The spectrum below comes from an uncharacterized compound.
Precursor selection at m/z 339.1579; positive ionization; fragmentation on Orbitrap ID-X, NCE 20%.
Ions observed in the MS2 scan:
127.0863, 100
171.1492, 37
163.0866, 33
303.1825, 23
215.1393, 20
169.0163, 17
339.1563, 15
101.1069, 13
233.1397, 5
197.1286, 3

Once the [M+H]+ adduct is accounted for, M = 339.1579 - 1.0073 = 338.1506 Da.
The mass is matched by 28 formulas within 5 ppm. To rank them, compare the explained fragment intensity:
C16H23ClN4O2 -1.0 ppm, 92%
C15H23N4O3P -0.5 ppm, 91%
C14H19FN6O3 +1.1 ppm, 91%
Spectrum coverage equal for C16H23ClN4O2 and C15H23N4O3P. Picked C16H23ClN4O2, -1.0 ppm, RDBE 7.
Peak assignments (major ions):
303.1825 C16H23N4O2+, loss of hydrogen chloride (ClH)
171.1492 C9H19N2O+, loss of C7H5ClN2O
169.0163 C7H6ClN2O+, loss of C9H18N2O
163.0866 C9H11N2O+, loss of C7H13ClN2O
127.0863 C6H11N2O+, loss of C10H13ClN2O
Spectrum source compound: Cc1c(Cl)cncc1NC(=O)N1CCCN(C(=O)C(C)C)CC1, C16H23ClN4O2.
